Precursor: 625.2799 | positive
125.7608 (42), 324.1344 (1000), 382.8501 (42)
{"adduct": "[2M+Na]+", "formula": "C13H23N3O3S", "precursor_ion": "C26H46N6NaO6S2+", "instrument": "Bruker timsTOF Pro 2", "collision_energy": "20 eV", "ccs": "233.9"}
